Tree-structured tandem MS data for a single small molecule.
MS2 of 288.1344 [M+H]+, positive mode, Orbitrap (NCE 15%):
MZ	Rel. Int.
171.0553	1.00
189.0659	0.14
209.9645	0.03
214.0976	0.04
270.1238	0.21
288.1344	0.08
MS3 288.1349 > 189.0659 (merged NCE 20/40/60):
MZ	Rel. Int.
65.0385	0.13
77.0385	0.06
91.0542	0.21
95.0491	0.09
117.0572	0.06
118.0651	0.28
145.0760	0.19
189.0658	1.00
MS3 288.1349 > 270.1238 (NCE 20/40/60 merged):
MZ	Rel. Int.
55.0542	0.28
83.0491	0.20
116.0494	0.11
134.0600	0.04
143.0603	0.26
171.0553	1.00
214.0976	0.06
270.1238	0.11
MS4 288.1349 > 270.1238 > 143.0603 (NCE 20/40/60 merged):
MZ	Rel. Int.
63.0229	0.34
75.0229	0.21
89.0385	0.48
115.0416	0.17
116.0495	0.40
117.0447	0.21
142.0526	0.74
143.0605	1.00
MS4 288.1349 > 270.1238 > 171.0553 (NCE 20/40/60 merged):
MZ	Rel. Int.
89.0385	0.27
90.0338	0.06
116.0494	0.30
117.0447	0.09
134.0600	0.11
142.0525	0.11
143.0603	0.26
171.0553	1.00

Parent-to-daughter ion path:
C15H18N3O3+ -(H2O)-> C15H16N3O2+ -(C6H9NO2)-> C9H7N2+
C15H18N3O3+ -(H2O)-> C15H16N3O2+ -(C5H9NO)-> C10H7N2O+
Give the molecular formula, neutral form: C15H17N3O3
Structure, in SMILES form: CC(NC(=O)c1ccc(-n2cccn2)cc1)C(C)C(=O)O
